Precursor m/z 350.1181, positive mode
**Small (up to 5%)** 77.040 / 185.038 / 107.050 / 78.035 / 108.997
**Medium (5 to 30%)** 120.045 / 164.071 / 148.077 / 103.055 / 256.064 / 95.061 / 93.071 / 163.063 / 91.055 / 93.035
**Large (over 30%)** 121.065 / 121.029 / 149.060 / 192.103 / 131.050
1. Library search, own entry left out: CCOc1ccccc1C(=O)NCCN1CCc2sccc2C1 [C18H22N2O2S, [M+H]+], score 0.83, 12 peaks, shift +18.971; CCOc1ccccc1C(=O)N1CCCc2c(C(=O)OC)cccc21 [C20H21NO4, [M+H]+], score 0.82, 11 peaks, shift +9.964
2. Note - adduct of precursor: [M+H]+
3. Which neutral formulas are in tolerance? C8H19Cl2F2N9 (-0.1 ppm), C10H21F2N3O6S (-3.1 ppm), C16H19N3O4S (+3.4 ppm), C11H20ClN7O2S (+5.9 ppm); 86 CHNOPSFCl formulas within 10 ppm
4. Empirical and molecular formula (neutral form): C16H19N3O4S
5. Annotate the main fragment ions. 192.103 C11H14NO2+; 149.060 C9H9O2+; 131.050 C9H7O+; 121.065 C8H9O+; 121.029 C7H5O2+
6. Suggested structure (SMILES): CCOc1ccccc1C(=O)NCCS(=O)(=O)Nc1ccccn1
7. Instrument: Bruker timsTOF Pro 2
8. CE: 40 eV
9. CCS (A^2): 180.3
